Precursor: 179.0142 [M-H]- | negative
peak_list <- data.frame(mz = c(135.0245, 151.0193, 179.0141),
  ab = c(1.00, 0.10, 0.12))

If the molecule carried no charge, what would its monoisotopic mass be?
180.0223
Neutral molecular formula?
C9H5FO3
Formula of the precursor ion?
C9H4FO3-
What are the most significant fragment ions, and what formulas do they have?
151.0193 C8H4FO2-; 135.0245 C8H4FO-
Proposed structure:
O=C(O)c1coc2ccc(F)cc12
Instrument:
Orbitrap ID-X
Which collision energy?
20% (normalized)
